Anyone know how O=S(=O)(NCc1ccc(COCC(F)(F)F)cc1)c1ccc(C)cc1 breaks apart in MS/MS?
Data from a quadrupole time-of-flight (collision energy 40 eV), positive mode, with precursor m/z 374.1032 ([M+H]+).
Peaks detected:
{91.054, 6%} {93.069, 3%} {105.070, 10%} {119.050, 11%} {120.058, 7%} {123.062, 4%} {123.064, 4%} {203.068, 100%}
